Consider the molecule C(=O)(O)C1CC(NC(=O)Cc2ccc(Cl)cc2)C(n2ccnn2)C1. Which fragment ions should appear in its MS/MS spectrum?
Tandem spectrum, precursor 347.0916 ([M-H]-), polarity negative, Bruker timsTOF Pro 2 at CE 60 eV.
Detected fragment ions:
strong (>30%): 68.025 [C2H2N3-]
medium (5-30%): 81.046 [C4H5N2-] 123.093 125.016 [C7H6Cl-] 126.056 [C6H8NO2-] 150.996 [C8H4ClO-] 195.087 [C8H11N4O2-]
weak (<5%): 94.052 131.039
